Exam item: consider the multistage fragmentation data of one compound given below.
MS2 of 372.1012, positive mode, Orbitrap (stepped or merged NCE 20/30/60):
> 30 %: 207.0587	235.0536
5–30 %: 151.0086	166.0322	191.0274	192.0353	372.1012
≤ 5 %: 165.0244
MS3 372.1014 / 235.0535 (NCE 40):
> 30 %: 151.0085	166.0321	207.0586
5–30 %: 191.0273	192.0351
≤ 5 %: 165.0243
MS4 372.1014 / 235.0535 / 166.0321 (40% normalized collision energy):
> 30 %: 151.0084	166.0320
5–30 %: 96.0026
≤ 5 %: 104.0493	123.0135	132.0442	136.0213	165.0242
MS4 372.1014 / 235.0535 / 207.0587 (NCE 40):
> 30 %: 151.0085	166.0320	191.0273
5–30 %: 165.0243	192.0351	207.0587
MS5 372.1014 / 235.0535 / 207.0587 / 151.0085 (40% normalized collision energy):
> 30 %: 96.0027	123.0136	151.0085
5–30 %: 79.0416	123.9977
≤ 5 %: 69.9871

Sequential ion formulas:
C18H18N3O4S+, minus C7H7NO2 gives C11H11N2O2S+, minus C3H3NO gives C8H8NOS+
C18H18N3O4S+, minus C7H7NO2 gives C11H11N2O2S+, minus CO gives C10H11N2OS+, minus C3H6N gives C7H5NOS+
adduct	[M+H]+
formula	C18H17N3O4S
smiles	COc1cccc2sc(N(C)CC(=O)Nc3ccc4c(c3)OCO4)nc12
